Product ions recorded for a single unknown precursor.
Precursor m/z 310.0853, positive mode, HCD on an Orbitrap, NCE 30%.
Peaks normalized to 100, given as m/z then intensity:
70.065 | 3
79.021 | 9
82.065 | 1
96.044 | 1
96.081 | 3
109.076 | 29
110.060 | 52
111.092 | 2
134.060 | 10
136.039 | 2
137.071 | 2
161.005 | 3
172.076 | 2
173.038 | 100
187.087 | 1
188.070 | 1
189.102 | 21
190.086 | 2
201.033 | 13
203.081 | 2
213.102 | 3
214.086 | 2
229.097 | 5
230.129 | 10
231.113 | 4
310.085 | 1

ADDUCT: [M+H]+
FORMULA: C13H15N3O4S
SMILES: CC1=NS(=O)(=O)NC(C)=C1CC(=O)Nc1cccc(O)c1
